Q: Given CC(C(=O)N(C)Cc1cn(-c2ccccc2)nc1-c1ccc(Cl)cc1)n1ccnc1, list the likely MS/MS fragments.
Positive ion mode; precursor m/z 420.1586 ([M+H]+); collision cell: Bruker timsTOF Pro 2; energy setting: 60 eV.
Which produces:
m/z,Intensity (%)
77.039,21.9
104.050,31.2
117.058,15.6
130.066,20.0
143.073,13.8
155.061,14.7
164.026,31.4
231.092,61.6
232.100,100.0
245.107,12.4
250.042,12.9
266.060,13.8
267.068,37.0
268.067,14.0
281.085,22.0
Ion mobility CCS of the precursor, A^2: 199.8
